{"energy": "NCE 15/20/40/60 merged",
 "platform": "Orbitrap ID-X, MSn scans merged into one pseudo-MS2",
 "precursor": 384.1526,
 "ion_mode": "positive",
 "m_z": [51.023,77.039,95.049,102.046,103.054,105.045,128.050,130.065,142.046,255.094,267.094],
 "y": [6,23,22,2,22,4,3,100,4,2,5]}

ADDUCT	[M+H]+
FORMULA	C21H19F2N3O2
FRAGMENTS	130.065 C9H8N+; 95.049 C6H7O+; 77.039 C6H5+
GROUPS	amide, lactam, benzene ring, indole, aryl fluoride
SMILES	CN(Cc1cc2ccccc2[nH]1)C(=O)C1CC(=O)N(c2c(F)cccc2F)C1
